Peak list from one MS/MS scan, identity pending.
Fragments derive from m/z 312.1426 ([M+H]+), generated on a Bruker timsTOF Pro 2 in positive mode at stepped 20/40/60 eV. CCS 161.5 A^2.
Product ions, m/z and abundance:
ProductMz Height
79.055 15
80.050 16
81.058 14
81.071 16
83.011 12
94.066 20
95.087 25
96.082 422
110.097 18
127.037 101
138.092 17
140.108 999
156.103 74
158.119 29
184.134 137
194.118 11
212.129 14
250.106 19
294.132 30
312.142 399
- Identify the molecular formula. C13H20F3NO4
- Compound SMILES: C1CCC(CCC(=O)O)CN1C(=O)C(C)OCC(F)(F)F
